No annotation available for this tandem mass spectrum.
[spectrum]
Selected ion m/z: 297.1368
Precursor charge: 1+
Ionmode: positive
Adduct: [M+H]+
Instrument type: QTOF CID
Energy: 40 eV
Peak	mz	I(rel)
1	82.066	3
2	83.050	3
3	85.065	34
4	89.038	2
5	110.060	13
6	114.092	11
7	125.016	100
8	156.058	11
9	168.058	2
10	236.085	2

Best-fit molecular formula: C15H21ClN2O2
Annotated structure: COC1(C(=O)N(C)Cc2ccccc2Cl)CCNCC1
